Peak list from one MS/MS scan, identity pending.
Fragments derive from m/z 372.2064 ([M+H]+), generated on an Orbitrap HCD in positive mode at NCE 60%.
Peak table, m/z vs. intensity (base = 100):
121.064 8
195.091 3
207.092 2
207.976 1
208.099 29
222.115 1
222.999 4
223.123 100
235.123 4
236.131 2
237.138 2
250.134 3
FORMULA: C24H25N3O
SMILES: CCc1ccc(-c2nc3ccccn3c2CNCc2ccc(OC)cc2)cc1
NAME: {[2-(4-ETHYLPHENYL)IMIDAZO[1,2-A]PYRIDIN-3-YL]METHYL}[(4-METHOXYPHENYL)METHYL]AMINE
